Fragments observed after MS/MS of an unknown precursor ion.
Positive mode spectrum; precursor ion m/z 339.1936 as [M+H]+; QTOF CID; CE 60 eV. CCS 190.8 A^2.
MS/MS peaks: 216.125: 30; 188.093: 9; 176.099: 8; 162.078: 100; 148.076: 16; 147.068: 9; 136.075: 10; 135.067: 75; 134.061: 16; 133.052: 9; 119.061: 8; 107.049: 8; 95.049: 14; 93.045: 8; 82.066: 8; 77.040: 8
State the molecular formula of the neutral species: C18H22N6O
Inferred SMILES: COc1cccc(NC2CCN(c3ccc4nnc(C)n4n3)CC2)c1
